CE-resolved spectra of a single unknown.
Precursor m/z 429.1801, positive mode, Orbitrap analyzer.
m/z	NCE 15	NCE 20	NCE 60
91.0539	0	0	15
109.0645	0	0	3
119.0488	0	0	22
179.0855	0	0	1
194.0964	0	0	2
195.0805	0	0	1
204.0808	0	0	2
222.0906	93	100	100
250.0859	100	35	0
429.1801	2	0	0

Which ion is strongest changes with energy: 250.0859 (C16H12NO2+) at the low end, 222.0906 (C15H12NO+) at the high end.
{"adduct": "[M+H]+", "fragments": "250.0859 C16H12NO2+, 222.0906 C15H12NO+, 119.0488 C8H7O+, 91.0539 C7H7+", "formula": "C26H24N2O4", "class": "Carboxylic acids and derivatives", "smiles": "COC(=O)C(Cc1ccccc1)NC(=O)C(c1ccccc1)N1Cc2ccccc2C1=O"}
